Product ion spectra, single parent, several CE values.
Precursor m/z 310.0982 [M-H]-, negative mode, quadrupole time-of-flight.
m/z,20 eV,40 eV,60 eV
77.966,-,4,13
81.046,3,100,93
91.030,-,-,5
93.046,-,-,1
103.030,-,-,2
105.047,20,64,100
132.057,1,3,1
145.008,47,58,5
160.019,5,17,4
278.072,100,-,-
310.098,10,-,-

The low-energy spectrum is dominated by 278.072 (C11H12N5O2S-), the high-energy spectrum by 105.047 (C6H5N2-).
{"fragments": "278.072 C11H12N5O2S-, 160.019 C4H6N3O2S-, 145.008 C4H5N2O2S-, 105.047 C6H5N2-, 81.046 C4H5N2-, 77.966 NO2S-", "formula": "C12H17N5O3S", "name": "4-{[(4R)-2-(1H-imidazol-2-yl)-4-methoxypyrrolidin-1-yl]sulfonyl}-1-methyl-1H-imidazole", "smiles": "COC1CC(c2ncc[nH]2)N(S(=O)(=O)c2cn(C)cn2)C1"}
